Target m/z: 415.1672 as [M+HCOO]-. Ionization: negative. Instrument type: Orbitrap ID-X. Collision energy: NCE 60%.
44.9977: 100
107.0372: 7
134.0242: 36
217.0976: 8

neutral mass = 370.1693
candidate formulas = C13H24F6N2O3 (-0.3 ppm), C11H21F3N8O3 (+0.3 ppm), C21H23FN2O3 (-0.7 ppm), C9H23F5N8S (+0.9 ppm); 36 CHNOPSFCl formulas within 5 ppm
formula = C21H23FN2O3
precursor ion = C22H24FN2O5-
smiles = CC(c1ccccc1F)N1CCC(C(=O)Nc2ccc3c(c2)OCO3)CC1
